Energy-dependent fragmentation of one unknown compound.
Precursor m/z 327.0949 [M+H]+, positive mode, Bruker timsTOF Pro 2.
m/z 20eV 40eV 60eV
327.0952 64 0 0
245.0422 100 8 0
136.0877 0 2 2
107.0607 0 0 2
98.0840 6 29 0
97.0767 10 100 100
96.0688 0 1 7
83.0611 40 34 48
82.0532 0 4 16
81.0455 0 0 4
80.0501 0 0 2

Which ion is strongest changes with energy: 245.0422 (C9H13N2O2S2+) at the low end, 97.0767 (C5H9N2+) at the high end.
Formula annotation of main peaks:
245.0422 C9H13N2O2S2+; 98.0840 C5H10N2+; 97.0767 C5H9N2+; 83.0611 C4H7N2+; 82.0532 C4H6N2+
Molecular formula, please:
C13H18N4O2S2
Title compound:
1-methyl-2-(1-methyl-1H-imidazol-2-yl)-4-(thiophene-2-sulfonyl)piperazine
Annotated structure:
CN1CCN(S(=O)(=O)c2cccs2)CC1c1nccn1C
